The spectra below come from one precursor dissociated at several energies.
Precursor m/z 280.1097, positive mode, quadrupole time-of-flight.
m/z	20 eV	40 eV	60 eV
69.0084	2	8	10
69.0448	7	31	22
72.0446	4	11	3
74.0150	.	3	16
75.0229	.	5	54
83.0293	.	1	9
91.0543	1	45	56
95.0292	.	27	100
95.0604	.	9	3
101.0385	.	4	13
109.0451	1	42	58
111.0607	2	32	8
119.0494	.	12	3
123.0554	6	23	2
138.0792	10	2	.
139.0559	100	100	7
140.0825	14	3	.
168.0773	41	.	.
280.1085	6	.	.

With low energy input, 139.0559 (C8H8FO+) is the prominent product ion; with high energy input, 95.0292 (C6H4F+) is.
ADDUCT: [M+H]+
FRAGMENTS: 139.0559 C8H8FO+, 119.0494 C8H7O+, 111.0607 C7H8F+, 109.0451 C7H6F+, 101.0385 C8H5+, 95.0292 C6H4F+, 91.0543 C7H7+, 75.0229 C6H3+
FORMULA: C13H14FN3O3
SMILES: CCc1nonc1NC(=O)C(C)Oc1ccccc1F
